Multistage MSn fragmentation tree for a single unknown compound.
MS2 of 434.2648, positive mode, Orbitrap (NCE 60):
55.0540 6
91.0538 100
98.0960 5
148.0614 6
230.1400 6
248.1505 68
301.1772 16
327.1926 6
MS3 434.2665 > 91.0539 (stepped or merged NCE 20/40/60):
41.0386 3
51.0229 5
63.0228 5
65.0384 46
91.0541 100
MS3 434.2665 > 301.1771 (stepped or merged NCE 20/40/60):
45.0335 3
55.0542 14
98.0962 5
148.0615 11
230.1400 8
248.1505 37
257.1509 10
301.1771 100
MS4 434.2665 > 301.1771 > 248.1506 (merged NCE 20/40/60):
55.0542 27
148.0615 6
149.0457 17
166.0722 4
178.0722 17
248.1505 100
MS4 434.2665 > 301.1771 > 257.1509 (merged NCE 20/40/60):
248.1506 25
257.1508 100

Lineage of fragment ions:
C24H32N7O+ -(C17H25N7O)-> C7H7+
C24H32N7O+ -(C9H11N)-> C15H21N6O+ -(C3H3N)-> C12H18N5O+
C24H32N7O+ -(C9H11N)-> C15H21N6O+ -(C2H4O)-> C13H17N6+
adduct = [M+H]+
formula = C24H31N7O
smiles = CC1CCN(c2nc(C(=O)N3CCN(Cc4ccccc4)CC3)nc3c2cnn3C)CC1
